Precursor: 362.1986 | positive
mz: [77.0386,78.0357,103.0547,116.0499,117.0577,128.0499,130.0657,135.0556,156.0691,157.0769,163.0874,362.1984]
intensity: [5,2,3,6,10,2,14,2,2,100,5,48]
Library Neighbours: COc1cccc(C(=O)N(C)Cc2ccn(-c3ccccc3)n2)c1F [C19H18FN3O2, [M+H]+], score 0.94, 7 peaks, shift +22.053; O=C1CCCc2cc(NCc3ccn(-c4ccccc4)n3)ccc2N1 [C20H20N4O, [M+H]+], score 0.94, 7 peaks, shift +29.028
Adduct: [M+H]+
Candidate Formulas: C9H26F2N9O2P (-0.5 ppm), C19H28N3O2P (-1.6 ppm), C21H23N5O (+2.9 ppm), C12H26F3N5O4 (-6.5 ppm), C18H29F2NO2S (+7.2 ppm); 40 CHNOPSFCl formulas within 10 ppm
Formula: C21H23N5O
Fragments: 163.0874 C9H11N2O+, 157.0769 C10H9N2+, 77.0386 C6H5+
Diagnostic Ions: 77.0386 = phenyl
Smiles: C1CN(Cc2ccn(-c3ccccc3)n2)CCN(C(=O)c2ccccn2)C1
Instrument: Bruker timsTOF Pro 2
Collision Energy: stepped 20/40/60 eV
Ccs: 183.2
